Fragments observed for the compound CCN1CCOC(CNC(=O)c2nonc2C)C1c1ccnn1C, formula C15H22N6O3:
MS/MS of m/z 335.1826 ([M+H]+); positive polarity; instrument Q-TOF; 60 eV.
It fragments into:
Tall (above 30% of base peak): 83.0607 [C4H7N2+], 95.0609 [C5H7N2+], 98.0604 [C5H8NO+], 109.0764 [C6H9N2+], 125.0710 [C6H9N2O+], 126.0918 [C7H12NO+] | Medium (5-30%): 69.9928, 72.0811 [C4H10N+], 100.0760 [C5H10NO+], 111.0193 [C4H3N2O2+], 121.0763 [C7H9N2+], 180.0772 [C8H10N3O2+]
CCS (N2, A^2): 179.2
